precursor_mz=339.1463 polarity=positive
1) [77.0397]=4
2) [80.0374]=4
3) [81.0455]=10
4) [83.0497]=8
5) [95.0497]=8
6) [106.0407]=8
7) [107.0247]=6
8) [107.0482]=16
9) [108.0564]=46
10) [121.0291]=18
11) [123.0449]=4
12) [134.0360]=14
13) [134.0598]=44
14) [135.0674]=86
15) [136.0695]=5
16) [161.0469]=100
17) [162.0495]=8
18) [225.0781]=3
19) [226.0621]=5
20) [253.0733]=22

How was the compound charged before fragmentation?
[M+H]+
Formula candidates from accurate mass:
C11H18N10OS (+1.3 ppm), C18H18N4O3 (+3.4 ppm), C12H19N8O2P (+6.4 ppm); 52 CHNOPSFCl formulas within 10 ppm
Proposed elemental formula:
C18H18N4O3
Marker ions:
77.0397 = phenyl
What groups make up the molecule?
amide; benzene ring; pyridine
Common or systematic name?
2-[(oxolan-2-yl)methoxy]-N-{[1,2,4]triazolo[4,3-a]pyridin-6-yl}benzamide
Give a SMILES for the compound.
O=C(Nc1ccc2nncn2c1)c1ccccc1OCC1CCCO1
Instrument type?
Bruker timsTOF Pro 2
Which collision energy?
60 eV
CCS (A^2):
180.7
